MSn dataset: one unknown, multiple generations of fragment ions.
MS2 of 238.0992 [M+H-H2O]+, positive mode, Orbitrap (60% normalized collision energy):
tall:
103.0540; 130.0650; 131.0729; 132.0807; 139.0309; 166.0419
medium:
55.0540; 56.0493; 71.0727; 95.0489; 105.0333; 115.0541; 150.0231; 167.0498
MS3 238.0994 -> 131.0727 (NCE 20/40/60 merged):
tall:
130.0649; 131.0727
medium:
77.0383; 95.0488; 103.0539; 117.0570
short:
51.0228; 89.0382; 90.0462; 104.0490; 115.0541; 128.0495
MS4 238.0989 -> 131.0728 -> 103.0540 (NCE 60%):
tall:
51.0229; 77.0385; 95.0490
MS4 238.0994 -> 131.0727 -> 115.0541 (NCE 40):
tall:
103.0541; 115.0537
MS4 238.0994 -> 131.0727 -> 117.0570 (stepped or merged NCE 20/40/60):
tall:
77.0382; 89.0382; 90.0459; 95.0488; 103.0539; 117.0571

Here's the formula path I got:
C13H17ClNO+ -(C4H8ClO)-> C9H9N+ -(CH2N)-> C8H7+
C13H17ClNO+ -(C4H8ClO)-> C9H9N+ -(H2N)-> C9H7+
C13H17ClNO+ -(C4H8ClO)-> C9H9N+ -(CH2)-> C8H7N+
Q: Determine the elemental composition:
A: C13H18ClNO2
Q: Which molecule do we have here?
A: Radafaxine
Q: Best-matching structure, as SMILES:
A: CC1NC(C)(C)COC1(O)c1cccc(Cl)c1
